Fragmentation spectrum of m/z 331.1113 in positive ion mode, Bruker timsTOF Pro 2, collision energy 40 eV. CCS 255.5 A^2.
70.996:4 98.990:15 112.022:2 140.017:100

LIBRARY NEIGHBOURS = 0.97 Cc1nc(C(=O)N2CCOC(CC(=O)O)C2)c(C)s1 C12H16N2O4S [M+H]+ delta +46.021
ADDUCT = [M+H]+
FORMULA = C17H18N2O3S
RDBE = 10
SMILES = Cc1nc(C(=O)N2CC(C(=O)O)C(c3ccccc3)C2)c(C)s1
